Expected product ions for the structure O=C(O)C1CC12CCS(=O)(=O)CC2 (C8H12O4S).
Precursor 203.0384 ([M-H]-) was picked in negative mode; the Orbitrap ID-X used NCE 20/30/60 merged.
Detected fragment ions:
#1 63.9622[100] [O2S-]
#2 64.9698[23] [HO2S-]
#3 78.9854[6] [CH3O2S-]
#4 95.0861[4] [C7H11-]
#5 137.0602[2] [C8H9O2-]
#6 139.0758[42] [C8H11O2-]
#7 159.0476[5] [C7H11O2S-]
#8 203.0374[97] [C8H11O4S-]
